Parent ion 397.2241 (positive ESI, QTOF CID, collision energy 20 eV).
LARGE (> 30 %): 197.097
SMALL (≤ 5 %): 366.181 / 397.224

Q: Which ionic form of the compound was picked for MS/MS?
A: [M+H]+
Q: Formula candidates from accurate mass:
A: C22H28N4O3 (+1.7 ppm), C13H33N8O2PS (-4.2 ppm), C14H33ClN8OS (-4.6 ppm), C15H33N4O6P (+7.7 ppm), C14H29FN6O6 (+9.0 ppm); 63 CHNOPSFCl formulas within 10 ppm
Q: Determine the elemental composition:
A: C22H28N4O3
Q: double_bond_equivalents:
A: 11
Q: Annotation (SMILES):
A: CNC(=O)NC1CCN(C(=O)NCc2ccc(C)cc2Oc2ccccc2)CC1
